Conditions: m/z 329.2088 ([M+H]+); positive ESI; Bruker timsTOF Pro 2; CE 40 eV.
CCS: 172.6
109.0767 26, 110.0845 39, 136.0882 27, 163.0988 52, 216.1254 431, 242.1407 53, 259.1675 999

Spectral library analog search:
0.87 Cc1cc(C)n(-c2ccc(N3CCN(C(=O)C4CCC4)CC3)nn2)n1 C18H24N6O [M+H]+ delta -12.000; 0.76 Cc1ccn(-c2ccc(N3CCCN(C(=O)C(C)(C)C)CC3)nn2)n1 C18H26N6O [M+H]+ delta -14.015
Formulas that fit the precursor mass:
C17H24N6O (+1.1 ppm), C9H28N8O3S (+3.1 ppm), C12H24F4N6 (+5.1 ppm); 26 CHNOPSFCl formulas within 10 ppm
Provide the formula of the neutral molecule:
C17H24N6O
Precursor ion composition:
C17H25N6O+
Name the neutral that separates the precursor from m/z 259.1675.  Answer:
C4H6O
In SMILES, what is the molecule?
Cc1cc(C)n(-c2cncc(N3CCN(C(=O)C(C)C)CC3)n2)n1
